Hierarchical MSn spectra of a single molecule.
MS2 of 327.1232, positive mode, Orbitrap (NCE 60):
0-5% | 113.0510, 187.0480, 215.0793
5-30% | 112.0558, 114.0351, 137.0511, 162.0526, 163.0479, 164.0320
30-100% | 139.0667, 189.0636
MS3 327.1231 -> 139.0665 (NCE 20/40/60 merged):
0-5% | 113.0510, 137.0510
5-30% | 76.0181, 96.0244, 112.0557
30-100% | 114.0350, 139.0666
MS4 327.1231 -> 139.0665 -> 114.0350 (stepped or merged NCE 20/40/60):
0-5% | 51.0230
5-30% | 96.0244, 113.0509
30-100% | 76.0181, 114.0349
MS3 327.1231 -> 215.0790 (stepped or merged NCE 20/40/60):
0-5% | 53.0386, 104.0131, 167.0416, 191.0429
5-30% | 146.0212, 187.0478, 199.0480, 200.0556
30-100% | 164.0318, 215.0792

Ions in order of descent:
C15H15F4N4+ -(C8H7F3N2)-> C7H8FN2+
C15H15F4N4+ -(C5H5FN2)-> C10H10F3N2+
ADDUCT: [M+H]+
FORMULA: C15H14F4N4
SMILES: Fc1ccc(N2CCN(c3ccc(C(F)(F)F)cn3)CC2)nc1
